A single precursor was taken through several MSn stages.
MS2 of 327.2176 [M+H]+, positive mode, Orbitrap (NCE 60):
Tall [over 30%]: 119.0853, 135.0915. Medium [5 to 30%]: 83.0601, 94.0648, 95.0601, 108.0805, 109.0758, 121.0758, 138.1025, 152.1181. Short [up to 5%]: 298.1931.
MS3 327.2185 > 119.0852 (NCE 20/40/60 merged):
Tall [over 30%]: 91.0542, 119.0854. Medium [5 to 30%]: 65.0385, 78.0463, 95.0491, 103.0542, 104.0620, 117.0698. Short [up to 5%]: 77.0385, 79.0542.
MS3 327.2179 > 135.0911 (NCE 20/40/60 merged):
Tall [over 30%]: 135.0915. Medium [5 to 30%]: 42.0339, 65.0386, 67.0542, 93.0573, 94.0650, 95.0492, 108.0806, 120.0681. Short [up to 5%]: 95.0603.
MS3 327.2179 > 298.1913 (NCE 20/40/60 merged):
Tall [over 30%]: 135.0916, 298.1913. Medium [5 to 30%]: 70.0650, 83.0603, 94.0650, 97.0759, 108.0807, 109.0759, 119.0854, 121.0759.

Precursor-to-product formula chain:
C19H27N4O+ -(C10H16N4O)-> C9H11+
C19H27N4O+ -(C11H16N2O)-> C8H11N2+
C19H27N4O+ -(CH3N)-> C18H24N3O+
{"formula": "C19H26N4O", "name": "rac-2-(3-ethylphenyl)-N-{[(3R,4R)-4-(1-methyl-1H-imidazol-5-yl)pyrrolidin-3-yl]methyl}acetamide", "smiles": "CCc1cccc(CC(=O)NCC2CNCC2c2cncn2C)c1"}
